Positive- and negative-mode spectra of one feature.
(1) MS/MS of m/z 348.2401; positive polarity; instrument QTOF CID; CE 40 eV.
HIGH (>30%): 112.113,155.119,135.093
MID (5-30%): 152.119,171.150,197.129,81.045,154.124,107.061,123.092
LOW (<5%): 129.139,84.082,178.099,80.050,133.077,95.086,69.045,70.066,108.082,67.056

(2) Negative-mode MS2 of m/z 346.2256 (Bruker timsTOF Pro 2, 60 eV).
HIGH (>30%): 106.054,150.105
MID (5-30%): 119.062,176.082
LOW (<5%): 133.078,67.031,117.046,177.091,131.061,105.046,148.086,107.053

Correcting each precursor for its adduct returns 347.2328 from 348.2401 as [M+H]+; 347.2329 from 346.2256 as [M-H]-.
FORMULA	C18H29N5O2
FRAGMENTS	from the [M+H]+ precursor, 171.150 C9H19N2O+, 155.119 C8H15N2O+, 152.119 C8H14N3+, 135.093 C8H11N2+, 112.113 C7H14N+
SMILES	C(=O)(NCCC1CCN(C(C)=O)CC1)N1CCCCC1c1cn[nH]c1
